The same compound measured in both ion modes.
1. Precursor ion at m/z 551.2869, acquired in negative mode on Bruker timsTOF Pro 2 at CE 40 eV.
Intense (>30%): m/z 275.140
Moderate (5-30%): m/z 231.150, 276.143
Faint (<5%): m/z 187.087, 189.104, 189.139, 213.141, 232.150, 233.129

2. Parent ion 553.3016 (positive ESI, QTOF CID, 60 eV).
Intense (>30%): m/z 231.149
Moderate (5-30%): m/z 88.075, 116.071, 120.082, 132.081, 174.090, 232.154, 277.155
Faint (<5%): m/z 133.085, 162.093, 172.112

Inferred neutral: 276.1471 from 551.2869 as [2M-H]-; 276.1472 from 553.3016 as [2M+H]+
Best-fit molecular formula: C15H20N2O3
Peak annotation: from the [2M-H]- precursor, 275.140 C15H19N2O3-; 231.150 C14H19N2O-
What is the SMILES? CCC(C(=O)O)N1CCc2c(cccc2NC(C)=O)C1
